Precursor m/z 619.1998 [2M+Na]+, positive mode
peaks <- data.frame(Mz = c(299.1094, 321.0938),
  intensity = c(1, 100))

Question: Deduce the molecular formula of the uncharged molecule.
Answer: C13H13F3N4O
Question: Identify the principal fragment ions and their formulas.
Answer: 321.0938 C13H13F3N4NaO+
Question: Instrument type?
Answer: Bruker timsTOF Pro 2
Question: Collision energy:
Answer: 40 eV
Question: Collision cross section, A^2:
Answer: 230.5
